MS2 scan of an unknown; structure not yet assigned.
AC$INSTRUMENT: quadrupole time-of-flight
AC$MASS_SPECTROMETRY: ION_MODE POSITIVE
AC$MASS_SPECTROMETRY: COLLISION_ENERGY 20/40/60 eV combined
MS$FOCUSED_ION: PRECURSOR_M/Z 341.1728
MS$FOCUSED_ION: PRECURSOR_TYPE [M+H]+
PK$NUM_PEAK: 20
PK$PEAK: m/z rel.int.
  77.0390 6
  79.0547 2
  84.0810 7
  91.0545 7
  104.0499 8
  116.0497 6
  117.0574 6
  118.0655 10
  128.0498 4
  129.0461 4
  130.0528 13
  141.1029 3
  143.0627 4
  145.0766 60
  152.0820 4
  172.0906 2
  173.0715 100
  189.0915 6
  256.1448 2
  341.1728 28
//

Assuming [M+H]+, what neutral mass results? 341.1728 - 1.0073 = 340.1655 Da.
For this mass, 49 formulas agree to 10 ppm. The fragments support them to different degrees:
C14H21FN6O3 -1.2 ppm, 98%
C17H20N6O2 +2.2 ppm, 96%
C15H25N4O3P -2.7 ppm, 97%
C14H24N6O2S -7.7 ppm, 96%
Result: C17H20N6O2 (+2.2 ppm, RDBE 11). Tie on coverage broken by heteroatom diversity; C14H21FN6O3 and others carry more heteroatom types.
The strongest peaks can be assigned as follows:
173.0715 C10H9N2O+, loss of C7H12N4O
145.0766 C9H9N2+, loss of C8H12N4O2
130.0528 C8H6N2+, loss of C9H15N4O2
118.0655 C8H8N+, loss of C9H13N5O2
117.0574 C8H7N+, loss of C9H14N5O2
116.0497 C8H6N+, loss of C9H15N5O2
104.0499 C7H6N+, loss of C10H15N5O2
84.0810 C5H10N+, loss of C12H11N5O2; tetrahydropyridinium (piperidine type)
77.0390 C6H5+, loss of C11H16N6O2; phenyl
Fragment-to-structure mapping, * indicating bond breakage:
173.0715 *C(=O)c1cc(C#N)cc(N(C)C)c1
145.0766 *c1cc(C#N)cc(N(C)C)c1
118.0655 *c1cc(*)cc(N(C)C)c1
117.0574 *c1cc(*)cc(N(C)C)c1
Compound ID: 3-(dimethylamino)-5-[2-(5-oxo-2,5-dihydro-1H-1,2,4-triazol-3-yl)piperidine-1-carbonyl]benzonitrile; molecular formula C17H20N6O2; SMILES CN(C)c1cc(C#N)cc(C(=O)N2CCCCC2c2nc(=O)[nH][nH]2)c1
